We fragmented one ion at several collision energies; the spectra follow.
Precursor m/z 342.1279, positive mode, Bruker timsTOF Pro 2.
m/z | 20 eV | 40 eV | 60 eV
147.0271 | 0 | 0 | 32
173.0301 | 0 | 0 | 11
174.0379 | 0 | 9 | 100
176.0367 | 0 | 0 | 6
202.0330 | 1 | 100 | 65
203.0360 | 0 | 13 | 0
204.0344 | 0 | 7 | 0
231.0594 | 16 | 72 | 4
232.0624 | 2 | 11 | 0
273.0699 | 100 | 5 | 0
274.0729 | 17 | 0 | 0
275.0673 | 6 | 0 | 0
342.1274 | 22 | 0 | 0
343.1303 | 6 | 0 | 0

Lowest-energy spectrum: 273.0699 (C14H13N2O2S+) on top. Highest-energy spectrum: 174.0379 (C10H8NS+) on top.
Selected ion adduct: [M+H]+
Predicted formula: C18H19N3O2S
SMILES: Cc1nc(-c2cccs2)ccc1C(=O)N1CCC(=O)N2CCCC21
